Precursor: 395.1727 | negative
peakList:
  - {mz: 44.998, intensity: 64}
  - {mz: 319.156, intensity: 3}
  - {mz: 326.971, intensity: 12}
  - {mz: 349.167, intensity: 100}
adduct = [M+HCOO]-
neutral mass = 350.1743
candidate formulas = C20H22N4O2 (+0.6 ppm), C14H28Cl2N6 (-2.2 ppm), C17H26ClF3N2 (+2.4 ppm), C19H26O6 (+4.5 ppm), C10H23FN10OS (-4.6 ppm); 23 CHNOPSFCl formulas within 5 ppm
formula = C20H22N4O2
groups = amide; alcohol; benzene ring; pyridine; pyrrolidine; pyrazole
smiles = Cc1cc(C(=O)N2CCC(CO)(c3ccccc3)C2)c2c(C)[nH]nc2n1
instrument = Orbitrap ID-X
collision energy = NCE 15
